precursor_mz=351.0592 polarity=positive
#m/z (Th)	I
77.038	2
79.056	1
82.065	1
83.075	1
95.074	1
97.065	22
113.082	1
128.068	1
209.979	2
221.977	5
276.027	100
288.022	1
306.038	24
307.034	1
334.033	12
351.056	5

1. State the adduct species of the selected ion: [M+H]+
2. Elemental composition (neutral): C13H16ClFN2O4S
3. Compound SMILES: Clc1cc(S(=O)(=O)NCC2(C(N)=O)CCOCC2)ccc1F
4. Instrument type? Bruker timsTOF Pro 2
5. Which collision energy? 20 eV
6. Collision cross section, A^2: 177.6
